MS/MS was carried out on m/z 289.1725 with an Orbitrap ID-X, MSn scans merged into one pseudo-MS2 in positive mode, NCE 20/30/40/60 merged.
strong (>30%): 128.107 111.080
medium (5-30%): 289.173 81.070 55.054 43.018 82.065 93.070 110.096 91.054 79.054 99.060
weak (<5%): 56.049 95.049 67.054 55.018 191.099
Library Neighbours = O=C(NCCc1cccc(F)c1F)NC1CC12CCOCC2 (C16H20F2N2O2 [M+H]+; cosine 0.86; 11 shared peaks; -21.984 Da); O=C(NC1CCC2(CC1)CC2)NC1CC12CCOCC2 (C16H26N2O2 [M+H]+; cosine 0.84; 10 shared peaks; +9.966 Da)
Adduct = [M+H]+
Candidate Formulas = C15H26FO2P (-0.8 ppm), C14H22F2N2O2 (+1.0 ppm), C17H21FN2O (+5.0 ppm); 10 CHNOPSFCl formulas within 5 ppm
Formula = C14H22F2N2O2
Smiles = O=C(NC1CCC(F)(F)CC1)NC1CC12CCOCC2
